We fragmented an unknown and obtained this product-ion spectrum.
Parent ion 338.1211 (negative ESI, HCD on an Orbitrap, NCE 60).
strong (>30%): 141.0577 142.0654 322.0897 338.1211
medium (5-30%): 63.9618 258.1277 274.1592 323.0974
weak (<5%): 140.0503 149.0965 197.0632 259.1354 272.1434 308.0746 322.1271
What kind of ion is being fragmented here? [M-H]-. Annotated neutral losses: CH3 (a methyl radical) to 323.0974. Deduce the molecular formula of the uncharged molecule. C20H21NO2S. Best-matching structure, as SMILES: CC(C)(C)c1ccc(S(=O)(=O)Nc2ccc3ccccc3c2)cc1.
